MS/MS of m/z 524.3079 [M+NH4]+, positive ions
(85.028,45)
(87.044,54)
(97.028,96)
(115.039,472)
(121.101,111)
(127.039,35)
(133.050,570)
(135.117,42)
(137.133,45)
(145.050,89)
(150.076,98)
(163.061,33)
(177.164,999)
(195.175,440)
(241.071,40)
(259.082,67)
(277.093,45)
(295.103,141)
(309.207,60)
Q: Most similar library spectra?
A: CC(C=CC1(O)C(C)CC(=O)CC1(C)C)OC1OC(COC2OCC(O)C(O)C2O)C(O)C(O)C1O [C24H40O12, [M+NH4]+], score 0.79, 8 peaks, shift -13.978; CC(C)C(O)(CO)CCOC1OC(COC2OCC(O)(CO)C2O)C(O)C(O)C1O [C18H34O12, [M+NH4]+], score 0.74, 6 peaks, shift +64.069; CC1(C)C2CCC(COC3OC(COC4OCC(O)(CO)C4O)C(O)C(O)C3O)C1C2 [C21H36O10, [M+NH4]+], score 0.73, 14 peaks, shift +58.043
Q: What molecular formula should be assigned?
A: C24H42O11
Q: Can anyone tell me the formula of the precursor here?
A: C24H46NO11+
Q: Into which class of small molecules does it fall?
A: Terpene glycosides
Q: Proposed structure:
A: CC(O)C=CC1C(C)CC(OC2OC(COC3OCC(O)(CO)C3O)C(O)C(O)C2O)CC1(C)C
Q: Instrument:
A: Orbitrap ID-X
Q: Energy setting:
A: NCE 20
